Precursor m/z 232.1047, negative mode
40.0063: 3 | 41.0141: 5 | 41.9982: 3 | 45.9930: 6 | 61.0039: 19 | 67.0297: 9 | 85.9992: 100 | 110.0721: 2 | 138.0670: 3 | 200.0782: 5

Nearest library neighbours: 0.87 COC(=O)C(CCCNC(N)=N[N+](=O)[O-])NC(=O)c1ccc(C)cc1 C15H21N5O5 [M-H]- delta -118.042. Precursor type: [M-H]-. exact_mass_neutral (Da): 233.1124. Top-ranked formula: C7H15N5O4. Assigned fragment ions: 85.9992 CN3O2-; 67.0297 C3H3N2-; 61.0039 HN2O2-; 45.9930 NO2-; 41.0141 CHN2-. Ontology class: Amino acids, peptides, and analogues. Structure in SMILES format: COC(=O)C(N)CCCN=C(N)N[N+](=O)[O-]. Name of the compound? methyl (2S)-2-amino-5-[(N-nitrocarbamimidoyl)amino]pentanoate. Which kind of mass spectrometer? Orbitrap ID-X, MSn scans merged into one pseudo-MS2. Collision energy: NCE 15/20/40/60 merged.
